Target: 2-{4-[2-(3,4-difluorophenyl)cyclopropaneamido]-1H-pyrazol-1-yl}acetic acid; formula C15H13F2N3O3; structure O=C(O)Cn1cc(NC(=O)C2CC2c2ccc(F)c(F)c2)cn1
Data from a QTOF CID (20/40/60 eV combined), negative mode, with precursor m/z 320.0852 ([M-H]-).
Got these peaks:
94.040;3 = C4H4N3- | 108.020;7 = C4H2N3O- | 113.020;4 = C6H3F2- | 113.039;3 = C9H5-
122.036;3 = C5H4N3O- | 133.045;5 = C9H6F- | 135.061;3 = C9H8F- | 151.037;7 = C9H5F2-
153.052;37 = C9H7F2- | 177.052;4 | 179.031;26 = C10H5F2O- | 181.077;4
213.083;4 | 227.062;3 = C13H8FN2O- | 229.078;4 = C13H10FN2O- | 234.066;4 = C14H8N3O-
254.073;6 = C14H9FN3O- | 256.089;65 = C14H11FN3O- | 276.095;100 = C14H12F2N3O- | 320.085;31 = C15H12F2N3O3-
CCS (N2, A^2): 180.3
